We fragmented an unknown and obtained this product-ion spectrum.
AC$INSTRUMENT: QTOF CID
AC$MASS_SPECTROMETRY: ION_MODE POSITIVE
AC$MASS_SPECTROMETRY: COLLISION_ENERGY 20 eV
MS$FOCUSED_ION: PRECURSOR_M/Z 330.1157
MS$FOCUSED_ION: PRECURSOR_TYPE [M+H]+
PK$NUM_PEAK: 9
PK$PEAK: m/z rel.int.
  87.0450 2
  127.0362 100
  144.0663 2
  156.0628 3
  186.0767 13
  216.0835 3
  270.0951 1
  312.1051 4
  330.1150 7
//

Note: [M+H]+ assumed; M = 330.1157 - 1.0073 = 329.1084 Da.
Of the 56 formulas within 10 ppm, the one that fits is C15H17F2NO5 (+2.9 ppm, RDBE 7).
Main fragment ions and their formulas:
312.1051 C15H16F2NO4+, loss of water (H2O)
127.0362 C7H5F2+, loss of C8H13NO5
Likely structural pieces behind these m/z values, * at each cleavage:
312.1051 *C(=O)CCN(Cc1ccc(F)c(F)c1)C(=O)C1COCCO1
127.0362 *Cc1ccc(F)c(F)c1
The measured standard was 3-{N-[(3,4-difluorophenyl)methyl]-1-(1,4-dioxan-2-yl)formamido}propanoic acid (C15H17F2NO5), SMILES O=C(O)CCN(Cc1ccc(F)c(F)c1)C(=O)C1COCCO1.
